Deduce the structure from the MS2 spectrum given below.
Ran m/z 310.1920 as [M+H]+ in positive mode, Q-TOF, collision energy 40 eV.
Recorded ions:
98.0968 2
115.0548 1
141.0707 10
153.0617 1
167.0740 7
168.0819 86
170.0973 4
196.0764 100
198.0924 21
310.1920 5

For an [M+H]+ ion, the uncharged species has mass 310.1920 - 1.0073 = 309.1847 Da.
Got 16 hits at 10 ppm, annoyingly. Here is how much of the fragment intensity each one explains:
C11H25ClFN7 +1.0 ppm, 53%
C19H23N3O +2.0 ppm, 99%
C9H21F2N9O +3.3 ppm, 59%
C11H27N5O3S +4.1 ppm, 93%
Of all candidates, C19H23N3O explains the product ions best (+2.0 ppm, RDBE 10).
Main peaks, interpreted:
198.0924 C13H12NO+, loss of C6H12N2
196.0764 C13H10NO+, loss of C6H14N2
170.0973 C12H12N+, loss of C7H12N2O
168.0819 C12H10N+, loss of C7H14N2O
167.0740 C12H9N+, loss of C7H15N2O
Interpreted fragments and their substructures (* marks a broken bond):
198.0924 *C(=O)c1ccc(-c2ccccc2)nc1C
196.0764 *C(=O)c1ccc(-c2ccccc2)nc1C
170.0973 *c1ccc(-c2ccccc2)nc1C
168.0819 *c1ccc(-c2ccccc2)nc1C
Spectrum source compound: Cc1nc(-c2ccccc2)ccc1C(=O)N1CCC(CN)CC1, C19H23N3O.
